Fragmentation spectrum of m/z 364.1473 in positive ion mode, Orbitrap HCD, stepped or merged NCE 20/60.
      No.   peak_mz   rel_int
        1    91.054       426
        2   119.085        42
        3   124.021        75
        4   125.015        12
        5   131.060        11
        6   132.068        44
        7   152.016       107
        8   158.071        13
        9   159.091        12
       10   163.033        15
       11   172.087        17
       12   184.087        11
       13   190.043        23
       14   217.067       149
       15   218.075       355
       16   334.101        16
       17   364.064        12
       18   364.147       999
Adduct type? [M+H]+
Chemical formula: C21H21N3OS
List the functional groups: amide; thioether; benzene ring; imidazole
What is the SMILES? n12cc(-c3cccc(NC(=O)C(CC)c4ccccc4)c3)nc1SCC2
